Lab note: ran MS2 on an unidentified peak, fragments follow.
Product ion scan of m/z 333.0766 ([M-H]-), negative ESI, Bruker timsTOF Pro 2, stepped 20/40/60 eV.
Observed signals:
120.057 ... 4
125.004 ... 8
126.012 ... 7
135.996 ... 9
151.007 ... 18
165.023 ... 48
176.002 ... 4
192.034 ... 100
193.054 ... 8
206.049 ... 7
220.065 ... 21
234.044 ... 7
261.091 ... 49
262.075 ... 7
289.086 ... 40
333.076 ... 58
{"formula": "C15H15ClN4O3", "smiles": "Cc1nn(-c2cccc(Cl)c2)nc1C(=O)N(CC(=O)O)C1CC1", "name": "2-{1-[2-(3-chlorophenyl)-5-methyl-2H-1,2,3-triazol-4-yl]-N-cyclopropylformamido}acetic acid"}
